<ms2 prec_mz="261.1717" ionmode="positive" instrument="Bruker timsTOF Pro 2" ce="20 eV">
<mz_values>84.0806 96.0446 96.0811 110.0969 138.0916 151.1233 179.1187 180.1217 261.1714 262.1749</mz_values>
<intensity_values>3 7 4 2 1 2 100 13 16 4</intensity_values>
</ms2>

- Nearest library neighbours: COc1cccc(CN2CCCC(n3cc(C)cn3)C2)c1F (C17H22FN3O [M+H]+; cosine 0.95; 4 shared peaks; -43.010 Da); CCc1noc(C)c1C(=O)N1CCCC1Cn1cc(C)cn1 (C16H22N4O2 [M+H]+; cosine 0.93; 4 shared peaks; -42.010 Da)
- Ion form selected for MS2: [M+H]+
- What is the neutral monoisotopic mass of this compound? 260.1637
- Possible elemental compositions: C14H20N4O (+2.7 ppm), C12H25N2O2P (-3.6 ppm), C14H28S2 (+4.5 ppm), C9H20F4N4 (+7.7 ppm), C7H17FN10 (+8.7 ppm); 8 CHNOPSFCl formulas within 10 ppm
- Formula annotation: C14H20N4O
- Assign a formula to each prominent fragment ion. 179.1187 C10H15N2O+; 96.0811 C6H10N+; 96.0446 C5H6NO+
- Give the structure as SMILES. o1nc(C)cc1CN1CCCC1Cn1cc(C)cn1
